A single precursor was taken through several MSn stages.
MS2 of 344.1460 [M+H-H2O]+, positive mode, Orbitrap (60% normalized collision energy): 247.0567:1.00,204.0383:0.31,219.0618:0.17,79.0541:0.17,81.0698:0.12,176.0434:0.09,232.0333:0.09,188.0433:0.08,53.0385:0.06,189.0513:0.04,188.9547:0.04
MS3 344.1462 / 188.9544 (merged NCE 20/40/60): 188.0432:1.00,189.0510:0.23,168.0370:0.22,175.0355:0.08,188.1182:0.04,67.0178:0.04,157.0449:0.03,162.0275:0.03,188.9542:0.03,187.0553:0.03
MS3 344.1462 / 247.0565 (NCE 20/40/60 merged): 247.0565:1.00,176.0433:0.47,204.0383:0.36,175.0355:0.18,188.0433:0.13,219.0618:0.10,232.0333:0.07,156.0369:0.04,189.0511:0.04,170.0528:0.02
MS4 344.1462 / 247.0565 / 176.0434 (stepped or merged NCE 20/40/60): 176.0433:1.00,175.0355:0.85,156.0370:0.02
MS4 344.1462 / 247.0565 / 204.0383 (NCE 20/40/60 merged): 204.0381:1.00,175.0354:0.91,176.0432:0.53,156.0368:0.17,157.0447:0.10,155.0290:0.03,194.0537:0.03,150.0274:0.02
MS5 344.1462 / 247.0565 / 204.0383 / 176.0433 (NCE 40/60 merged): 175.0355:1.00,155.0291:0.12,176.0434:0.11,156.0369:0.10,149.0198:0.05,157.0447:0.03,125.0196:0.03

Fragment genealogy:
C20H20F2NO2+, minus C6H11N gives C14H9F2O2+, minus C3H3O2 gives C11H6F2+
C20H20F2NO2+, minus C6H11N gives C14H9F2O2+, minus C2H3O gives C12H6F2O+, minus CO gives C11H6F2+
Formula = C20H21F2NO3
Smiles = COc1ccc(-c2ccc(C(=O)NCCC3(O)CCC3)c(F)c2)c(F)c1
